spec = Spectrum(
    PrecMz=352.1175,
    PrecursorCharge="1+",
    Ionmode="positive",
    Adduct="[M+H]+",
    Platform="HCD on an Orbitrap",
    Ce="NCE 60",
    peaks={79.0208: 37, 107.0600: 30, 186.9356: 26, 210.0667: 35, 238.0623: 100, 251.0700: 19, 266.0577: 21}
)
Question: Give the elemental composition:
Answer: C20H17NO5
Question: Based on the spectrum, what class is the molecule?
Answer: 2-arylbenzofuran flavonoids
Question: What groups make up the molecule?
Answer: ester, methoxy, nitrile, benzene ring, furan
Question: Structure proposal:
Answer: CCOC(=O)c1c(-c2ccc(OC)cc2)oc2ccc(OCC#N)cc12
